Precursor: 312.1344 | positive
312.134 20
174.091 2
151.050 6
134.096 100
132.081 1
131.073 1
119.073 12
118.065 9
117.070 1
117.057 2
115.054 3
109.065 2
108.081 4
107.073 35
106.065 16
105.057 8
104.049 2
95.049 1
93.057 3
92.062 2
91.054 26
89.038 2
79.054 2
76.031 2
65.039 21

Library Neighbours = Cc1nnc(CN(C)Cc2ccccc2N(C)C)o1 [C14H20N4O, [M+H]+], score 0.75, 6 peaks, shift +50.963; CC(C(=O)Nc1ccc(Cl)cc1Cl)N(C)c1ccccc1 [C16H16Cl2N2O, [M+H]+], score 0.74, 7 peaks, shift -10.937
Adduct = [M+H]+
Candidate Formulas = C17H17N3O3 (+0.4 ppm), C15H19F2N3S (+1.1 ppm), C10H17N9OS (-1.8 ppm), C10H23ClN5O2P (-2.1 ppm); 19 CHNOPSFCl formulas within 5 ppm
Formula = C17H17N3O3
Precursor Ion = C17H18N3O3+
Fragments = 151.050 C7H7N2O2+; 134.096 C9H12N+; 119.073 C8H9N+; 118.065 C8H8N+; 107.073 C7H9N+; 106.065 C7H8N+; 105.057 C7H7N+; 91.054 C7H7+
Smiles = Cc1cccc(NC2CCN(c3cccc([N+](=O)[O-])c3)C2=O)c1
Instrument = Orbitrap ID-X, MSn scans merged into one pseudo-MS2
Collision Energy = NCE 15/20/30/40/60 merged
